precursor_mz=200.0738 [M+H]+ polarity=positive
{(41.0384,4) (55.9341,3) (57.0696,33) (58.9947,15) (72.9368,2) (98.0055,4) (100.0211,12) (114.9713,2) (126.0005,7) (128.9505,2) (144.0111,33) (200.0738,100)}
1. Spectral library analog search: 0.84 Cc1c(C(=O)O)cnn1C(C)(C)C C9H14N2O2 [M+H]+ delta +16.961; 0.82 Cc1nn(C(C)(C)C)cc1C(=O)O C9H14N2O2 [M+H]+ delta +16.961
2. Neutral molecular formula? C9H13NO2S
3. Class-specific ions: 57.0696 = butyl cation
4. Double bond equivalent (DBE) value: 4
5. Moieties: carboxylic acid, thiazole
6. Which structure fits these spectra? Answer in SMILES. CC(C)(C)Cc1ncc(C(=O)O)s1
7. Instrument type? Orbitrap ID-X
8. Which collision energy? NCE 20/45/60 merged
